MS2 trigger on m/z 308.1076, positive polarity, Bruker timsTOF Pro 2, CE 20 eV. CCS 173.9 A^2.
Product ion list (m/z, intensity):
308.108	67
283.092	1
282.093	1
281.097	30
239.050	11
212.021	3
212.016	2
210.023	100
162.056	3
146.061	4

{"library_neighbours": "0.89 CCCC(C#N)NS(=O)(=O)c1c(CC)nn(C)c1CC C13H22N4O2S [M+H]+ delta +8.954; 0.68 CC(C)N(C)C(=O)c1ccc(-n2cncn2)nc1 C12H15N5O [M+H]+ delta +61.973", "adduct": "[M+H]+", "formula": "C14H17N3O3S", "smiles": "O=S(=O)(c1ccc2c(c1)CCC(=O)N2)N(CC#N)C(C)C"}
